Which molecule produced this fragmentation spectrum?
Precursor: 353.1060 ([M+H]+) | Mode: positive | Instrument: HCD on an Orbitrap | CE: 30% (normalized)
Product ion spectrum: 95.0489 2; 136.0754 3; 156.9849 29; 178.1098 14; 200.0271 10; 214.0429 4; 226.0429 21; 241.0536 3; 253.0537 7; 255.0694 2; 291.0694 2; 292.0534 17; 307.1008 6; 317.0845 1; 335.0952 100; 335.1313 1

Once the [M+H]+ adduct is accounted for, M = 353.1060 - 1.0073 = 352.0987 Da.
Of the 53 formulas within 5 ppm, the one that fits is C17H18ClFN2O3 (-0.8 ppm, RDBE 9).
Diagnostic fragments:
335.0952 C17H17ClFN2O2+, loss of water (H2O)
292.0534 C15H12ClFNO2+, loss of C2H7NO
226.0429 C11H10ClFNO+, loss of C6H9NO2
178.1098 C10H14N2O+, loss of C7H5ClFO2
156.9849 C7H3ClFO+, loss of C10H16N2O2
Annotated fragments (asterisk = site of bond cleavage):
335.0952 *C(CN1CCN(C(=O)c2c(F)cccc2Cl)CC1)c1ccco1
226.0429 *CCN(CC*)C(=O)c1c(F)cccc1Cl
178.1098 *C(CN1CCN(*)CC1)c1ccco1
156.9849 *C(=O)c1c(F)cccc1Cl
The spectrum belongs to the C17H18ClFN2O3 compound O=C(c1c(F)cccc1Cl)N1CCN(CC(O)c2ccco2)CC1.
